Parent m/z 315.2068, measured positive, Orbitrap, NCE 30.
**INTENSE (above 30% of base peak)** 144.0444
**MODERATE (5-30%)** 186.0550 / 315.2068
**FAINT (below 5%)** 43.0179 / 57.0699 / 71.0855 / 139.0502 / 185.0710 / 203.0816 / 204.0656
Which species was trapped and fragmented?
[M+H]+
Neutral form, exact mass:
314.1994
Identify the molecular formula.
C19H26N2O2
Can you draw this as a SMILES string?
c1(C)onc(-c2ccccc2)c1C(=O)NCC(CC)CCCC
